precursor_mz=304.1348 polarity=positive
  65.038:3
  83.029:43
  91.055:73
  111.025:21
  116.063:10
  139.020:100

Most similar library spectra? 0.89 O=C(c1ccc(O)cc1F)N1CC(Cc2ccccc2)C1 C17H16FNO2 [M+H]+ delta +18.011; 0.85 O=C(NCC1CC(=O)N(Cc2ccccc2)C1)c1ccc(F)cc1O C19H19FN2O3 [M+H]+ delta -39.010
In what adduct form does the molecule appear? [M+H]+
Which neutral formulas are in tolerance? C17H18FNO3 (+1.5 ppm), C11H19FN5O2P (+4.9 ppm), C12H18F5NO2 (+5.8 ppm), C10H15F2N7O2 (+6.6 ppm); 35 CHNOPSFCl formulas within 10 ppm
Formula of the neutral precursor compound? C17H18FNO3
Anyone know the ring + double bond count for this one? 9
Output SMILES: CC(NC(=O)c1ccc(O)cc1F)C(O)Cc1ccccc1
Instrument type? Bruker timsTOF Pro 2
Collision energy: 60 eV
Collision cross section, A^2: 170.7
